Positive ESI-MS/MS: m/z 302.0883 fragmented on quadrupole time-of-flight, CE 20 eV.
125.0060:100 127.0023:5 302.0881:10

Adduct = [M+H]+
Formula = C13H19NO3S2
Fragments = 125.0060 C6H5OS+
Groups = amide; sulfone; thiophene
Smiles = Cc1cscc1C(=O)N(C)C1CCCC1S(C)(=O)=O
Name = N-(2-methanesulfonylcyclopentyl)-N,4-dimethylthiophene-3-carboxamide
